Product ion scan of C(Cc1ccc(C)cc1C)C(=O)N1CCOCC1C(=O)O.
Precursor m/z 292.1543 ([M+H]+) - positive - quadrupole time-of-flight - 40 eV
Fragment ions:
86.061:32[C4H8NO+]  91.055:7[C7H7+]  119.086:100[C9H11+]  132.066:10[C5H10NO3+]  133.102:11[C10H13+]
Ion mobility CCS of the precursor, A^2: 168.1
